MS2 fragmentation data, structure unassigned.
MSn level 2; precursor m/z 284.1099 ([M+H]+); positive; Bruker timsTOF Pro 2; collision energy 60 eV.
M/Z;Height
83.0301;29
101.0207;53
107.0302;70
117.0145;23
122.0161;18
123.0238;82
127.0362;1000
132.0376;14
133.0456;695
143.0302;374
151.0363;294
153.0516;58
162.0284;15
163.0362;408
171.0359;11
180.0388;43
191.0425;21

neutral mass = 283.1020
precursor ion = C14H16F2NO3+
fragments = 180.0388 C10H6F2O+; 163.0362 C10H5F2+; 153.0516 C9H7F2+; 151.0363 C9H5F2+; 127.0362 C7H5F2+
formula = C14H15F2NO3
rdbe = 7
groups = carboxylic acid; amide; benzene ring; aryl fluoride
smiles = c1cc(F)cc(F)c1C1CC1C(=O)N(C)C(C)C(=O)O
